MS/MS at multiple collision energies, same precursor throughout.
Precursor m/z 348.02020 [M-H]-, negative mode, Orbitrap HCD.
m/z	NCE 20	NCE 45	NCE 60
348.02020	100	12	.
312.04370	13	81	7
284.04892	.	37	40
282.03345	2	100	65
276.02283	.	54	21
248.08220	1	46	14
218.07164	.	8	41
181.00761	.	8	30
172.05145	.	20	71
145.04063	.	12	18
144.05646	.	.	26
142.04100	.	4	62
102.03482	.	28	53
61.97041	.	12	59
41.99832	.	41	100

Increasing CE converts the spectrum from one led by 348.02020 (C15H11ClN3O3S-) to one led by 41.99832 (CNO-).
1. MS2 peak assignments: 312.04370 C15H10N3O3S-; 284.04892 C14H10N3O2S-; 282.03345 C14H8N3O2S-; 276.02283 C15H6N3OS-; 248.08220 C15H10N3O-; 218.07164 C14H8N3-; 181.00761 C7H5N2O2S-; 172.05145 C9H6N3O-
2. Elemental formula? C15H12ClN3O3S
3. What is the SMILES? O=C(CCl)Nc1cccc(NC2=NS(=O)(=O)c3ccccc32)c1
